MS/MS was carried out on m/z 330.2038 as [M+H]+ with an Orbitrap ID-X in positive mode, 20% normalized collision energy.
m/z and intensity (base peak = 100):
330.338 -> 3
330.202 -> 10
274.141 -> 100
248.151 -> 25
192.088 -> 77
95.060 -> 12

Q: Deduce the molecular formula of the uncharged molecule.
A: C16H23N7O
Q: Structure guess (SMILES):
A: COc1nc(N(C)Cc2cnn(C)c2)nc2c1cnn2C(C)(C)C
